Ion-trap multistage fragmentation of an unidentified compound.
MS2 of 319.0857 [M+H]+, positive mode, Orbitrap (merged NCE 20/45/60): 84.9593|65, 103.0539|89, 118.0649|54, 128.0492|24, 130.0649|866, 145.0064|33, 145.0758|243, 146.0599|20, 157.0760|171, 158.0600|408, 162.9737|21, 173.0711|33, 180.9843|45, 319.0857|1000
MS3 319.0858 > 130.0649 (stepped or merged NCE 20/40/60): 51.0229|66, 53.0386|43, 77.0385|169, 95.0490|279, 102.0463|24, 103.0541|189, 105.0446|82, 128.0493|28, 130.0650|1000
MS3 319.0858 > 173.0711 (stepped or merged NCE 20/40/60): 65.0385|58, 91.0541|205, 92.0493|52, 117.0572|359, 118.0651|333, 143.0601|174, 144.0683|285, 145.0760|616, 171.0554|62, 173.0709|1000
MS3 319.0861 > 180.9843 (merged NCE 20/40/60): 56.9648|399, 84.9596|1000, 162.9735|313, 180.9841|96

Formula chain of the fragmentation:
C14H15N4O3S+ -(C5H7N3O3S)-> C9H8N+
C14H15N4O3S+ -(C4H6N2O2S)-> C10H9N2O+
Formula	C14H14N4O3S
Smiles	Cn1cc(S(=O)(=O)NCc2cccnc2-c2ccco2)cn1
